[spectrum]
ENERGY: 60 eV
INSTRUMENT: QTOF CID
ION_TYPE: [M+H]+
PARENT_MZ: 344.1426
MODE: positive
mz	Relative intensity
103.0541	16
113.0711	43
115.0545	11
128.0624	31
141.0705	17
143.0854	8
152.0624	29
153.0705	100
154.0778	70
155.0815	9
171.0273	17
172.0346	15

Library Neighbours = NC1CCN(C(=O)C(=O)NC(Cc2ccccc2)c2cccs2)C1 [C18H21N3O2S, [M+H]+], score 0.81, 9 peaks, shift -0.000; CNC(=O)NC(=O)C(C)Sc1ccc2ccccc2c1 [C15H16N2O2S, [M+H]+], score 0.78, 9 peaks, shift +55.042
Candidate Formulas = C18H21N3O2S (-0.4 ppm), C16H26NO3PS (-5.2 ppm), C16H20F3N3S (+6.8 ppm); 59 CHNOPSFCl formulas within 10 ppm
Formula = C18H21N3O2S
Precursor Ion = C18H22N3O2S+
Smiles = O=C(CN1CCCNC1=O)NC(Cc1ccccc1)c1cccs1
Name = 2-(2-oxo-1,3-diazinan-1-yl)-N-[2-phenyl-1-(thiophen-2-yl)ethyl]acetamide
